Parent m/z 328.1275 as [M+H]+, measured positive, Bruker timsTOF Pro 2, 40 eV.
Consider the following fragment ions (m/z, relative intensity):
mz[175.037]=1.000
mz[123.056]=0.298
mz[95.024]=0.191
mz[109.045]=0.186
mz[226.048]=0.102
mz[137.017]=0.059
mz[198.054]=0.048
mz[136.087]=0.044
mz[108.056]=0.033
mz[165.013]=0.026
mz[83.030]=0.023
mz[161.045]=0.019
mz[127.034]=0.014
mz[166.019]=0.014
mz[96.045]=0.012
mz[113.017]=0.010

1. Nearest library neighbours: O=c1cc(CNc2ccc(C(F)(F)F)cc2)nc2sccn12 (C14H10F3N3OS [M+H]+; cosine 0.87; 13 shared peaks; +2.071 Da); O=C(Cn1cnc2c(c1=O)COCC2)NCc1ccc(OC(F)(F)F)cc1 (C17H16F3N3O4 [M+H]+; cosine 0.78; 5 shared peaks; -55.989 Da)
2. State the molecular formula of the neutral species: C15H16F3N3O2
3. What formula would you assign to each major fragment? 175.037 C8H6F3O+; 123.056 C6H7N2O+; 95.024 C4H3N2O+
4. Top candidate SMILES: CCn1cc(C(=O)N(C)Cc2cccc(OC(F)(F)F)c2)cn1
